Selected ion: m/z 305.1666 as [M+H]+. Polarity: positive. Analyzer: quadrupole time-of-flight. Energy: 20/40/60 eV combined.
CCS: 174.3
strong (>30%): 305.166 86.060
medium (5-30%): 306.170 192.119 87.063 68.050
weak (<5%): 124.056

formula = C17H21FN2O2
smiles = C1CCC2(C1)CN(C(=O)C1CC(O)CN1)c1cccc(F)c12
